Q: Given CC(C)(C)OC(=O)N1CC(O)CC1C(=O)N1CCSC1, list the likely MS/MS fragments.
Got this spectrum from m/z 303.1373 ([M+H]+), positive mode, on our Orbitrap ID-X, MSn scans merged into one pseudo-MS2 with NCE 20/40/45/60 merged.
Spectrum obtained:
strong (>30%): 86.0597 [C4H8NO+] 203.0847 [C8H15N2O2S+]
medium (5-30%): 68.0492 [C4H6N+]
weak (<5%): 58.0649 [C3H8N+] 62.0181 [C2H6S+] 225.0102
